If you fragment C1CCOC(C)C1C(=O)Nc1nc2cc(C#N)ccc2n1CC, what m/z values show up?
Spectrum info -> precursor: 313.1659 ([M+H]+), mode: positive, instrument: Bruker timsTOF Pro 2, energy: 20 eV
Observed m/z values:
HIGH, > 30 %: [187.098 [C10H11N4+], 213.078 [C11H9N4O+], 313.166 [C17H21N4O2+]]
MID, 5–30 %: [99.081 [C6H11O+]]
LOW, ≤ 5 %: [127.076 [C7H11O2+]]
